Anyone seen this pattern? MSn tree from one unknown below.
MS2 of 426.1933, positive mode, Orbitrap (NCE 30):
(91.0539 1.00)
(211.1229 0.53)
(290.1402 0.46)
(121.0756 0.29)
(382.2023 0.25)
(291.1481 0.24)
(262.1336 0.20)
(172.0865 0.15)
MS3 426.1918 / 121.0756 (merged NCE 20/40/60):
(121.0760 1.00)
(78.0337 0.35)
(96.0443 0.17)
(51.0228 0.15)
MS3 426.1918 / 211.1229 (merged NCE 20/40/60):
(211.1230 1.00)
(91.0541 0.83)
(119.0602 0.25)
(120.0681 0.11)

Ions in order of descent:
C24H29ClN3O2+, minus C17H20ClNO2 gives C7H9N2+
C24H29ClN3O2+, minus C10H14ClNO2 gives C14H15N2+
adduct: [M+H]+
formula: C24H28ClN3O2
name: N-[(2-CHLOROPHENYL)METHYL]-1-[(5-METHOXY-1-METHYL-1H-INDOL-3-YL)METHYL]PIPERIDINE-4-CARBOXAMIDE
smiles: COc1ccc2c(c1)c(CN1CCC(C(=O)NCc3ccccc3Cl)CC1)cn2C
